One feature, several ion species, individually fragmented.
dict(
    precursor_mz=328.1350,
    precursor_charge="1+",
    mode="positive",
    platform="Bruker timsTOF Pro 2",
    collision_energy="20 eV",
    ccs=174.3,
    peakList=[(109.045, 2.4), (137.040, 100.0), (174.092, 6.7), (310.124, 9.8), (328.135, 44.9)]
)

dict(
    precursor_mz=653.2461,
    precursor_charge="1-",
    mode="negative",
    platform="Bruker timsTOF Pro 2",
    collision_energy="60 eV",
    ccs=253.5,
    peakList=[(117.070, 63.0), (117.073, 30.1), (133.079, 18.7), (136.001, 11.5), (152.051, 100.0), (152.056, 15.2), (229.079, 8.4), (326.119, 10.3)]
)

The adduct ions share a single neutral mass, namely 327.1277 from 328.1350 as [M+H]+, 327.1267 from 653.2461 as [2M-H]-.
Determine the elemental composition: C19H18FNO3
Annotate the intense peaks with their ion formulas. from the [2M-H]- precursor, 152.051 C11H6N-; 117.070 C9H9-
SMILES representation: Cc1c(F)cccc1C(=O)N1CC(C(=O)O)C(c2ccccc2)C1
